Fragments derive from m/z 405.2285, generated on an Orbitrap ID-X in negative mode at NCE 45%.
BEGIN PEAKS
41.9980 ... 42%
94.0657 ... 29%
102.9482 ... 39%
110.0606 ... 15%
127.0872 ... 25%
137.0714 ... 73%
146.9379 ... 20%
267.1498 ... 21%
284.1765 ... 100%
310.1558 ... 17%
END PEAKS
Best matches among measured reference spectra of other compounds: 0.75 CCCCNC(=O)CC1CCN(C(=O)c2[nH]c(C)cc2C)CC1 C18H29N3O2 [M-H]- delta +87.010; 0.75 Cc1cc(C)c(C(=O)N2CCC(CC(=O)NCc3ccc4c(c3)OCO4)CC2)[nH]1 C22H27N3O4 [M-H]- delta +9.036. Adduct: [M-H]-. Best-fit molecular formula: C24H30N4O2. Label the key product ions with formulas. 284.1765 C17H22N3O-, 137.0714 C7H9N2O-, 127.0872 C6H11N2O-, 94.0657 C6H8N-, 41.9980 CNO-. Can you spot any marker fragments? 41.9980 = cyanate. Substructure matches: amide, benzene ring, indole, piperidine. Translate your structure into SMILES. Cc1ccc2[nH]cc(CCNC(=O)C3CCCN(C(=O)c4[nH]c(C)cc4C)C3)c2c1. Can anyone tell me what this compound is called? 1-(3,5-DIMETHYL-1H-PYRROLE-2-CARBONYL)-N-[2-(5-METHYL-1H-INDOL-3-YL)ETHYL]PIPERIDINE-3-CARBOXAMIDE.
